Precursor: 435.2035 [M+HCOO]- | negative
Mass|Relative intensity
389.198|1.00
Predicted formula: C23H26N4O2. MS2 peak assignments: 389.198 C23H25N4O2-. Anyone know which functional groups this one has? amide, methoxy, benzene ring, piperidine, pyrimidine. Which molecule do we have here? 3-(4-METHOXYPHENYL)-N-[4-(PIPERIDIN-1-YL)QUINAZOLIN-6-YL]PROPANAMIDE. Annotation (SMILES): COc1ccc(CCC(=O)Nc2ccc3ncnc(N4CCCCC4)c3c2)cc1. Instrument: Orbitrap ID-X. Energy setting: 15% (normalized).
